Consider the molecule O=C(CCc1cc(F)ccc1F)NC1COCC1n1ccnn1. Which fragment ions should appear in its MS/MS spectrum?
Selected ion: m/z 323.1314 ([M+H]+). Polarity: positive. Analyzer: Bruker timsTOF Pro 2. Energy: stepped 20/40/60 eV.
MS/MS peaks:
Mz = [75.024,84.045,86.061,101.040,110.060,121.046,126.079,127.036,127.087,129.046,141.052,155.093,169.047,186.073,295.125,323.132];
relInt = [0.05,0.03,0.44,0.30,0.03,0.33,0.04,0.26,0.65,0.04,0.94,1.00,0.05,0.05,0.31,0.69];
